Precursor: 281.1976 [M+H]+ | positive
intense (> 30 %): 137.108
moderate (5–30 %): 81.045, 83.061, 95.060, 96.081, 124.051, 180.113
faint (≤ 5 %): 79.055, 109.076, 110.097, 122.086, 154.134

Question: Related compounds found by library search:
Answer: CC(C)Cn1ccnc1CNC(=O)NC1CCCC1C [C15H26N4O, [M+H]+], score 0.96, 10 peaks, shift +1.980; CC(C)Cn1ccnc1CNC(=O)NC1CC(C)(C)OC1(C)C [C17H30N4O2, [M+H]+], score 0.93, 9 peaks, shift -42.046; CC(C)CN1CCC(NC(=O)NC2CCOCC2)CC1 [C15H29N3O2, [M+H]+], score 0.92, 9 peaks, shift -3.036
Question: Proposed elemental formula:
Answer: C14H24N4O2
Question: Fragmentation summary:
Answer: 180.113 C9H14N3O+, 137.108 C8H13N2+, 124.051 C5H6N3O+, 96.081 C6H10N+, 95.060 C5H7N2+, 83.061 C4H7N2+, 81.045 C4H5N2+
Question: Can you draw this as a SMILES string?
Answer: O1CCCC(NC(=O)NCc2nccn2CC(C)C)C1
Question: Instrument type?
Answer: Bruker timsTOF Pro 2
Question: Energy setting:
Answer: 40 eV
Question: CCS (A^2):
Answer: 171.8
